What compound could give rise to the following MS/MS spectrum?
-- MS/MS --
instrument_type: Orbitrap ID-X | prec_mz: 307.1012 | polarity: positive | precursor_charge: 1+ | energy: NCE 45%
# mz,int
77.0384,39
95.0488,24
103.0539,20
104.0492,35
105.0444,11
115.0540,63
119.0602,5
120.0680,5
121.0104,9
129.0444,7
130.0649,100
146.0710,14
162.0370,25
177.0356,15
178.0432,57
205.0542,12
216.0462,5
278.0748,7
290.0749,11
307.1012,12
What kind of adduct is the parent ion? [M+H]+
Based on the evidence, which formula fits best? C17H14N4S
Proposed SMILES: c1ccccc1C1=CCNn2c(nnc2-c2ccccc2)S1
